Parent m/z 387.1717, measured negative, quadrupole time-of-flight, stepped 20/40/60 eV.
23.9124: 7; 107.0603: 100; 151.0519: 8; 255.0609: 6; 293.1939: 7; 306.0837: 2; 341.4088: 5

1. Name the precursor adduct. [M-H]-
2. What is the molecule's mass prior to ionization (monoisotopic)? 388.1787
3. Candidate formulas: C24H24N2O3 (+0.7 ppm), C16H34ClFN2OS2 (+1.2 ppm), C13H27ClF2N6O3 (-3.0 ppm), C9H22F6N8O2 (+5.1 ppm), C15H29N6O2PS (-5.3 ppm); 98 CHNOPSFCl formulas within 10 ppm
4. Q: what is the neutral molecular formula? C24H24N2O3
5. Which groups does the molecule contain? amide, methoxy, benzene ring
6. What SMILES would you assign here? COc1cccc(C(=O)NCC(=O)NC(Cc2ccccc2)c2ccccc2)c1
7. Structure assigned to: N-(1,2-diphenylethyl)-2-[(3-methoxyphenyl)formamido]acetamide
